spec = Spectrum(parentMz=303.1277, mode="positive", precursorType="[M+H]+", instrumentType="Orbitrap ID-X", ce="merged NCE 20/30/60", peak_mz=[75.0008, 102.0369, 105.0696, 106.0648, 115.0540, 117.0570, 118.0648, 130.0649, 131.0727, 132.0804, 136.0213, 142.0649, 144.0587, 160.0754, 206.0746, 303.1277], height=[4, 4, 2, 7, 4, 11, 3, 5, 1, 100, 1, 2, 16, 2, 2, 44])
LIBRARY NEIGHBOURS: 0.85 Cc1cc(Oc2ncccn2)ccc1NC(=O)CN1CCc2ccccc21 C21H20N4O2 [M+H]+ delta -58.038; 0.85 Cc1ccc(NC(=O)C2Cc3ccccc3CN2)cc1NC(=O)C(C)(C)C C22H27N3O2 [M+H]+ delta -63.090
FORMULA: C15H18N4OS
RDBE: 9
SMILES: CCCc1nsc(NC2CCc3ccccc3NC2=O)n1
